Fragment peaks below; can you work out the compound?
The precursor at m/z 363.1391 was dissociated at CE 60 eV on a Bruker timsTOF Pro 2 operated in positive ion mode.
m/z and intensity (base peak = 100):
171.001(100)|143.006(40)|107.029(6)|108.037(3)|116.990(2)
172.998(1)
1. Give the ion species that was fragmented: [M+H]+
2. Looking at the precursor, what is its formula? C18H21ClFN4O+
3. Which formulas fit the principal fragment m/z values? 171.001 C8H5ClFO+; 143.006 C7H5ClF+; 107.029 C7H4F+
4. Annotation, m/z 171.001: C8H5ClFO+
5. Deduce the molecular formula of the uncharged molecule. C18H20ClFN4O
6. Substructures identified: amide, secondary amine, benzene ring, piperidine, pyrazole, aryl fluoride, aryl chloride
7. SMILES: Cc1ccc(C(=O)N2CCC(n3ncc4c3CNC4)CC2)c(F)c1Cl
